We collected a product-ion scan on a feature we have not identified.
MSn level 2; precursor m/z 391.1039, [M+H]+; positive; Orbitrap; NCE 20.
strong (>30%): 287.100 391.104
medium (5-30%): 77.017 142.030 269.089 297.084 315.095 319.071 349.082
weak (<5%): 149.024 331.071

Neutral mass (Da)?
390.0962
Q: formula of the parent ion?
C18H17F2N4O2S+
Exercise: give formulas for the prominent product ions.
315.095 C17H13F2N2O2+, 287.100 C16H13F2N2O+, 269.089 C16H11F2N2+
What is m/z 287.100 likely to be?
C16H13F2N2O+
Fragment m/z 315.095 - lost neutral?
CH4N2S
Formula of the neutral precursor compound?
C18H16F2N4O2S
Sum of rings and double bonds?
12
Likely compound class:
Benzene and substituted derivatives / Anilides
Which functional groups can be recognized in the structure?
amide, thioether, benzene ring, pyridine, aryl fluoride
Annotated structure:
NC1=NC2(c3cc(NC(=O)c4ccc(F)cn4)ccc3F)COCC2CS1
